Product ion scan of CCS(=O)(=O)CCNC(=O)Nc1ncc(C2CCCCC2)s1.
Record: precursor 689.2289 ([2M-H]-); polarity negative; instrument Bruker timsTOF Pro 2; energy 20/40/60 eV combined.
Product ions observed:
big peaks (> 30 %): 344.111 [C14H22N3O3S2-] | mid-size peaks (5–30 %): 181.081 [C9H13N2S-] | small peaks (≤ 5 %): 93.002 [C2H5O2S-]	224.087 [C10H14N3OS-]
Collision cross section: 269.4
